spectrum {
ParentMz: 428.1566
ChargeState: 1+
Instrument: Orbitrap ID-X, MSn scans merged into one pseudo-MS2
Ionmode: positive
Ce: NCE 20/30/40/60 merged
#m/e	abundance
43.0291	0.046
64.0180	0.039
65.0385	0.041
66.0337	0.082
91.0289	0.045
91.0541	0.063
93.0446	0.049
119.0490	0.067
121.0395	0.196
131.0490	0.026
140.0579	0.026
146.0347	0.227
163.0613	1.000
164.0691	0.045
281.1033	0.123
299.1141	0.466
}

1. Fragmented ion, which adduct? [M+H]+
2. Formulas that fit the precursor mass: C20H21N5O6 (+0.3 ppm), C15H27ClF5N3OS (+2.3 ppm), C28H23ClFN (-2.3 ppm), C24H24F2NO2P (-4.6 ppm), C25H24ClF2NO (-5.0 ppm); 88 CHNOPSFCl formulas within 5 ppm
3. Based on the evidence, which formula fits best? C20H21N5O6
4. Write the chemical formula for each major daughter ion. 281.1033 C15H13N4O2+; 163.0613 C7H7N4O+; 146.0347 C7H4N3O+; 119.0490 C8H7O+; 66.0337 C4H4N+
5. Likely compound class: Carboxylic acids and derivatives / Amino acids, peptides, and analogues
6. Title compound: (2S)-2-[[4-[2-(4-hydroxy-2-imino-1,7-dihydropyrrolo[2,3-d]pyrimidin-5-yl)ethyl]benzoyl]amino]pentanedioic acid
7. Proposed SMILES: Nc1nc(=O)c2c(CCc3ccc(C(=O)NC(CCC(=O)O)C(=O)O)cc3)c[nH]c2[nH]1
